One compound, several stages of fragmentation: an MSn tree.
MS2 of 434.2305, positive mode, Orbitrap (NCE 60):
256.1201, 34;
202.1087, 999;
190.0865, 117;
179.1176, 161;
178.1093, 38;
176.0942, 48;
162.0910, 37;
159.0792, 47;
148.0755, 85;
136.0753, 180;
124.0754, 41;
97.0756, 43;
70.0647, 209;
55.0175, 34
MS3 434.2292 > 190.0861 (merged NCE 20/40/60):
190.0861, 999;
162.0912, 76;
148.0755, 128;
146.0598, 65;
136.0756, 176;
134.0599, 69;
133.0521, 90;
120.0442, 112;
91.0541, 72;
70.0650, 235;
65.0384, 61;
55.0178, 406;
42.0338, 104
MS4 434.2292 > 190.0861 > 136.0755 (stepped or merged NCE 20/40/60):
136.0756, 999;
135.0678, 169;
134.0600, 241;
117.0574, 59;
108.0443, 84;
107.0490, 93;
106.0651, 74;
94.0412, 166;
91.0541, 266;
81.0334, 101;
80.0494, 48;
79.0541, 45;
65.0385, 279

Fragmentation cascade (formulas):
C23H28N7O2+ -(C12H16N6)-> C11H12NO2+ -(C3H2O)-> C8H10NO+
- Which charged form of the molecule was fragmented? [M+H]+
- What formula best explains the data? C23H27N7O2
- What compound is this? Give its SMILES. C1CN(C(=O)C2CN(c3cc(-n4nc(C)cc4C)ncn3)C2)CCN1c1ccc(O)cc1
